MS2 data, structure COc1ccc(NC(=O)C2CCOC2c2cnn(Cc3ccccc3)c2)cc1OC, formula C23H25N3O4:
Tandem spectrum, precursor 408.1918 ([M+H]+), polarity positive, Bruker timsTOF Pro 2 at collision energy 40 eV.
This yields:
m/z = 91.055,121.077,137.072,139.087,152.071,153.079,177.043,180.066,192.066,229.134,232.100,272.103
norm. int. = 100.0,9.1,3.2,11.6,4.5,4.2,4.0,3.7,8.5,4.2,10.1,3.9
CCS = 210.3
